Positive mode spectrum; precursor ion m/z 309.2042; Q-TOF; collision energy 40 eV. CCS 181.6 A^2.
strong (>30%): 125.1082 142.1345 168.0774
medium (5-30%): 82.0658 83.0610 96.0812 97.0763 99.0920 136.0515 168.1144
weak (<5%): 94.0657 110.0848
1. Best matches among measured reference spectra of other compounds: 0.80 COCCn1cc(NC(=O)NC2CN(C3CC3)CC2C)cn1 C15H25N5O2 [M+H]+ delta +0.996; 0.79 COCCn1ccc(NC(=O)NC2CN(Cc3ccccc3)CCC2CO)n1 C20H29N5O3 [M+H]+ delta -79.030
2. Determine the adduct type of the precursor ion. [M+H]+
3. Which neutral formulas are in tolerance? C11H25FN6O3 (-1.0 ppm), C14H24N6O2 (+2.8 ppm), C19H26F2O (+5.7 ppm), C18H28O4 (-6.0 ppm); 18 CHNOPSFCl formulas within 10 ppm
4. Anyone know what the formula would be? C14H24N6O2
5. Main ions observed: 168.1144 C8H14N3O+, 168.0774 C7H10N3O2+, 142.1345 C7H16N3+, 136.0515 C6H6N3O+, 125.1082 C7H13N2+
6. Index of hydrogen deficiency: 6
7. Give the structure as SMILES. COCCn1cc(NC(=O)NCC2CN3CCN2CC3)cn1
